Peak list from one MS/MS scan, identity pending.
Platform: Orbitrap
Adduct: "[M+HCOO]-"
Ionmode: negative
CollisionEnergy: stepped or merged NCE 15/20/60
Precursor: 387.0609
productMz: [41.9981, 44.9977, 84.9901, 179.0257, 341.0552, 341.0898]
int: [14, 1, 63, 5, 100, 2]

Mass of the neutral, [M+HCOO]- basis: 387.0609 - 44.9982 = 342.0627 Da
64 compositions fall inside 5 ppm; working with C15H10F4N2O3 (-0.2 ppm; RDBE 10).
Subformula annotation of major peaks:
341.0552 C15H9F4N2O3-, loss of formic acid from the adduct (CH2O2)
179.0257 C8H4FN2O2-, loss of C8H7F3O3
84.9901 CF3O-, loss of C15H11FN2O4
41.9981 CNO-, loss of C15H11F4NO4; cyanate
Fragment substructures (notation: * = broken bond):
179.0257 *C(=O)Nc1ccc(F)c(C(N)=O)c1
84.9901 *OC(F)(F)F
Final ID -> NC(=O)c1cc(NC(=O)c2ccccc2OC(F)(F)F)ccc1F | C15H10F4N2O3
